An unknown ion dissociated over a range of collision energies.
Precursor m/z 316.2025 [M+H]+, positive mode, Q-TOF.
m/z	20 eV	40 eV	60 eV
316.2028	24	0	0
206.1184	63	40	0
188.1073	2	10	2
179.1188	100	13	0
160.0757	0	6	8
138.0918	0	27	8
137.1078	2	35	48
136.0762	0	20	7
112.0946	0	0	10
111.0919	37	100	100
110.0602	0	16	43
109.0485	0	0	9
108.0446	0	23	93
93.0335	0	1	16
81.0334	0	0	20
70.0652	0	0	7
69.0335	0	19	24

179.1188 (C10H15N2O+) rules the low-energy spectrum, and 111.0919 (C6H11N2+) rules the high-energy one.
{"fragments": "206.1184 C12H16NO2+; 179.1188 C10H15N2O+; 138.0918 C8H12NO+; 137.1078 C8H13N2+; 136.0762 C8H10NO+; 111.0919 C6H11N2+; 110.0602 C6H8NO+; 108.0446 C6H6NO+", "formula": "C18H25N3O2", "name": "N-(4-ethoxyphenyl)-3-(3,4,5-trimethyl-1H-pyrazol-1-yl)butanamide", "smiles": "CCOc1ccc(NC(=O)CC(C)n2nc(C)c(C)c2C)cc1"}
